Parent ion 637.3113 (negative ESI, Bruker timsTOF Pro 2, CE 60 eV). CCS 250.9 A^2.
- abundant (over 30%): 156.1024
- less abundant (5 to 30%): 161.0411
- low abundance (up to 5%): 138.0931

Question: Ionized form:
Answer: [2M-H]-
Question: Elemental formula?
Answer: C18H22FNO3
Question: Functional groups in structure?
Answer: carboxylic acid, amide, benzene ring, piperidine, aryl fluoride
Question: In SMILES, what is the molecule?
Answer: O=C(O)CCC1CCCCN1C(=O)CC=Cc1ccc(F)cc1
